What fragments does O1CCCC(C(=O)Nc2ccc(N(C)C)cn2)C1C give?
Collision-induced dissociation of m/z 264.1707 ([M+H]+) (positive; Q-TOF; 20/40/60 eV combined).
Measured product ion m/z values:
264.1710	100	C14H22N3O2+
246.1609	27	C14H20N3O+
218.1297	5	C12H16N3O+
202.1349	10	C12H16N3+
164.0828	25	C8H10N3O+
139.0990	4
138.1035	50	C7H12N3+
136.0875	6	C7H10N3+
122.0741	5
121.0767	15	C7H9N2+
106.0530	5	C6H6N2+
CCS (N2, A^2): 162.8
